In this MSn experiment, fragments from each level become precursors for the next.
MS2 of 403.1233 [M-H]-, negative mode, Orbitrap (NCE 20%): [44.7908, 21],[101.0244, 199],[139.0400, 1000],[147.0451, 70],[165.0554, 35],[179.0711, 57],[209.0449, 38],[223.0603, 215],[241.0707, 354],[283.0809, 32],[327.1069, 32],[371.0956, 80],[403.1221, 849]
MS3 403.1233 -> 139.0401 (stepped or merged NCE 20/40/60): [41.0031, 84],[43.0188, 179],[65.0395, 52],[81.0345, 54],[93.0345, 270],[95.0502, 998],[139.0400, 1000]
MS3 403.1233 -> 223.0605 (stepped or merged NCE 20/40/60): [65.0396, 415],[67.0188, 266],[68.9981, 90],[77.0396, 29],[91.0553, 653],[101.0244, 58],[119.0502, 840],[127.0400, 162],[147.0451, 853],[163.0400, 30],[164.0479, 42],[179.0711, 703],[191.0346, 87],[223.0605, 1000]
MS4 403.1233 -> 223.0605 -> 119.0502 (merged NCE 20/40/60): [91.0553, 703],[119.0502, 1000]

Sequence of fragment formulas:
C17H23O11- -(C10H16O8)-> C7H7O3-
C17H23O11- -(C6H12O6)-> C11H11O5- -(C3H4O4)-> C8H7O-
{"formula": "C17H24O11", "class": "Prenol lipids / Terpene glycosides", "np_class": "Terpenoids / Monoterpenoids", "smiles": "COC(=O)C1=COC(OC2OC(CO)C(O)C(O)C2O)C2C(C(=O)O)CCC12", "name": "11-Methylforsythide", "reported_from": "Forsythia europaea"}
